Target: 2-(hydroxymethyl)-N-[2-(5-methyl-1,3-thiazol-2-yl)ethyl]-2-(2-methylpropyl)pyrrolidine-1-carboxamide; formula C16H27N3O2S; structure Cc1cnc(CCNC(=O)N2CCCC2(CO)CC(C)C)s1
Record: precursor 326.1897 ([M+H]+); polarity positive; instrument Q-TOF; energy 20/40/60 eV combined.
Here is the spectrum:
73.011 (9)
81.070 (19)
114.038 (22)
123.117 (8)
126.038 (32)
128.071 (6)
140.144 (9)
141.128 (6)
143.064 (23)
158.155 (100)
166.123 (6)
169.044 (63)
184.134 (12)
326.190 (20)
CCS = 178.1
